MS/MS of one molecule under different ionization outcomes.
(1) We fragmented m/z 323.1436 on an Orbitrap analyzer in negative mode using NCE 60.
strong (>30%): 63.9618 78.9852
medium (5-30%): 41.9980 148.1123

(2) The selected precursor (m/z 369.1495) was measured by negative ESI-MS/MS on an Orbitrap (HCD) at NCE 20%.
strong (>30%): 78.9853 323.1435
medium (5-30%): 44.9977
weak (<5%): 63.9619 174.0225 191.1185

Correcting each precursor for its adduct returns 324.1509 from 323.1436 as [M-H]-, 324.1513 from 369.1495 as [M+HCOO]-.
What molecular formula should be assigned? C16H24N2O3S. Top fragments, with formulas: from the [M+HCOO]- precursor, 323.1435 C16H23N2O3S-, 78.9853 CH3O2S-. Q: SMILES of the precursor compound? CC(C)(C)c1ccc(NC(=O)N2CCC(S(C)(=O)=O)C2)cc1.
